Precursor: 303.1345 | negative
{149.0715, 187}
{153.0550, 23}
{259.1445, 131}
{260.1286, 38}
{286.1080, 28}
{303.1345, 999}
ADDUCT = [M-H]-
FORMULA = C16H20N2O4
PRECURSOR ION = C16H19N2O4-
FRAGMENTS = 260.1286 C15H18NO3-; 259.1445 C15H19N2O2-; 149.0715 C8H9N2O-
SMILES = NC(=O)Cc1ccc(NC(=O)C2CCCC(C(=O)O)C2)cc1
INSTRUMENT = Orbitrap ID-X
COLLISION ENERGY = NCE 20
